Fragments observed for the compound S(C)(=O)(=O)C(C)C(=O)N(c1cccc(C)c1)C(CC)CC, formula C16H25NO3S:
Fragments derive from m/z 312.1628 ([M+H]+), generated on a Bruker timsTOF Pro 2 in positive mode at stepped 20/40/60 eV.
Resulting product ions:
[91.0547, 15] "C7H7+" / [93.0579, 13] "C6H7N+" / [108.0816, 93] "C7H10N+" / [135.0119, 12] "C4H7O3S+" / [144.0816, 14] "C10H10N+" / [145.0893, 27] "C10H11N+" / [224.0746, 25] / [242.0851, 100]
CCS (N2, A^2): 169.2
